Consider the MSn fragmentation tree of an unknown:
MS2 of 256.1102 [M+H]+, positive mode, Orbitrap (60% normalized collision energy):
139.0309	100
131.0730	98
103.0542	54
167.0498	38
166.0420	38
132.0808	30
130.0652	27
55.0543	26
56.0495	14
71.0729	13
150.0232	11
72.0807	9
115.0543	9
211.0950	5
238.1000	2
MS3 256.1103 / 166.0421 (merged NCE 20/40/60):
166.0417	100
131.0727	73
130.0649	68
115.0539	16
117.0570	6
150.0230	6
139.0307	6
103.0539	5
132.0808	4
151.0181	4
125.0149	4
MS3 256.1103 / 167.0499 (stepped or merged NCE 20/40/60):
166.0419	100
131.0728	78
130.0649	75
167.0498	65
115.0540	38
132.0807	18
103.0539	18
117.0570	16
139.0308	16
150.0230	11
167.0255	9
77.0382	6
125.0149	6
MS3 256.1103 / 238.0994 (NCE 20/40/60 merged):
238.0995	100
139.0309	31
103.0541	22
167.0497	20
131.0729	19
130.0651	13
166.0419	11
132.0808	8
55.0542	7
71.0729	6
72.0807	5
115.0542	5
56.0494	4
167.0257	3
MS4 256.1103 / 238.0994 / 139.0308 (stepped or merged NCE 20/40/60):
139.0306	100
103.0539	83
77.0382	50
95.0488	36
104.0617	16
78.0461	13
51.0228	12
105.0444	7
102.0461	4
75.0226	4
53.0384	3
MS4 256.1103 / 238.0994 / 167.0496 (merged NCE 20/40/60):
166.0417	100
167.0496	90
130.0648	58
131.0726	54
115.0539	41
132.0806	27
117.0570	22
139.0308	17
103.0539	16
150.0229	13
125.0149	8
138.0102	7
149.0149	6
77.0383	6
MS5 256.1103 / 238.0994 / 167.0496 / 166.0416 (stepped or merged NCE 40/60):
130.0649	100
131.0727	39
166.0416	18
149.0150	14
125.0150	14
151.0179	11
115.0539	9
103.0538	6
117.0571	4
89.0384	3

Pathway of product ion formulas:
C13H19ClNO2+, minus C4H10O2 gives C9H9ClN+
C13H19ClNO2+, minus H2O gives C13H17ClNO+, minus C5H9NO gives C8H8Cl+
Formula	C13H18ClNO2
Smiles	c1ccc(C2(O)OCC(C)(C)NC2C)cc1Cl
Name	Radafaxine
